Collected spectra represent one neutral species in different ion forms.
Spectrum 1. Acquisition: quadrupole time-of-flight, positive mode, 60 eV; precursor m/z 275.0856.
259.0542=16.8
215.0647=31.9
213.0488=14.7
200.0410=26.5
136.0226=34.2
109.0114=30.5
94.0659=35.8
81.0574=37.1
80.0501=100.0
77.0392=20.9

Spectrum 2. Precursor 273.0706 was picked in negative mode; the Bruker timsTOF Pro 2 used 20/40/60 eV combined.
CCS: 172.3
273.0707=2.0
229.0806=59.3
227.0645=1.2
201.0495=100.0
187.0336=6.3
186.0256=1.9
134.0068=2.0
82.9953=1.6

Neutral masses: 274.0783 from 275.0856 as [M+H]+, 274.0779 from 273.0706 as [M-H]-.
Q: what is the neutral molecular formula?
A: C14H14N2O2S
Q: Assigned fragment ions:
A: from the [M+H]+ precursor, 259.0542 C13H11N2O2S+; 215.0647 C12H11N2S+; 213.0488 C12H9N2S+; 200.0410 C11H8N2S+; 109.0114 C6H5S+
Q: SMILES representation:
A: CC(C)c1nc(C=Cc2cccs2)ncc1C(=O)O
